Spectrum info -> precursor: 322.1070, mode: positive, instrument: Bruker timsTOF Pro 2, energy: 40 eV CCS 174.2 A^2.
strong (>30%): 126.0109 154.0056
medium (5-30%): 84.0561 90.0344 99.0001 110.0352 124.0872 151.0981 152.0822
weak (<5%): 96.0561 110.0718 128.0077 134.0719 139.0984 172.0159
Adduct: [M+H]+
Formula: C14H16ClN5O2
Smiles: Cc1n[nH]c(C2OCCC2NC(=O)c2cncc(Cl)c2C)n1
